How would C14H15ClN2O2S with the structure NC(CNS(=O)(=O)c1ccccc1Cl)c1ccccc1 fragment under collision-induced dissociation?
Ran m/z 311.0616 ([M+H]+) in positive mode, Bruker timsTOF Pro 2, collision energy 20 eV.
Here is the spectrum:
<pre>
Mz 91.054 Int 3 (C7H7+)
Mz 111.000 Int 7 (C6H4Cl+)
Mz 118.066 Int 40 (C8H8N+)
Mz 119.073 Int 30 (C8H9N+)
Mz 134.060 Int 7
Mz 139.006 Int 3
Mz 174.963 Int 30 (C6H4ClO2S+)
Mz 294.036 Int 100 (C14H13ClNO2S+)
</pre>
